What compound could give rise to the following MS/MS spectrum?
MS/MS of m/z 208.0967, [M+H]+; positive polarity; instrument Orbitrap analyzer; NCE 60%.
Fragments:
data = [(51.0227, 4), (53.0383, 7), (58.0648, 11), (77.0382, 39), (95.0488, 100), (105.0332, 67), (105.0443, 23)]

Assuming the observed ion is [M+H]+, M is 208.0967 - 1.0073 = 207.0894 Da.
Q: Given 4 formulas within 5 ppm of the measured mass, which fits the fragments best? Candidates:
C9H15F2NS +0.5 ppm, 9%
C11H13NO3 -0.6 ppm, 91%
C6H14ClN5O +3.6 ppm, 7%
C5H14N5O2P +4.4 ppm, 91%
Candidate C11H13NO3 preferred (-0.6 ppm, RDBE 6); candidates such as C5H14N5O2P achieve the same coverage only with more heteroatom kinds.
Breaking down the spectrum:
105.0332 C7H5O+, loss of C4H9NO2; benzoyl
77.0382 C6H5+, loss of C5H9NO3; phenyl
58.0648 C3H8N+, loss of C8H6O3
53.0383 C4H5+, loss of C7H9NO3
51.0227 C4H3+, loss of C7H11NO3
Fragment-to-structure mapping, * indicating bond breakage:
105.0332 *C(=O)c1ccccc1
77.0382 *c1ccccc1
58.0648 *NC(*)(C)C
Everything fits N-benzoyl-2-methylalanine, C11H13NO3, SMILES CC(C)(NC(=O)c1ccccc1)C(=O)O.
